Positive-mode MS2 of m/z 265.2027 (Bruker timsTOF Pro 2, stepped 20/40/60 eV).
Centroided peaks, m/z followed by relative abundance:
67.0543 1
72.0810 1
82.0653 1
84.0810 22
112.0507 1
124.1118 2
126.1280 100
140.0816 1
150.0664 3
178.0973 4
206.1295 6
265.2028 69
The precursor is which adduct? [M+H]+
Provide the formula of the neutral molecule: C14H24N4O
Which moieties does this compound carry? tertiary amine; aniline nitrogen; piperidine; pyrimidine
Proposed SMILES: c1(OCC)cc(NC2CCN(C(C)C)CC2)ncn1
What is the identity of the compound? 6-ethoxy-N-[1-(propan-2-yl)piperidin-4-yl]pyrimidin-4-amine
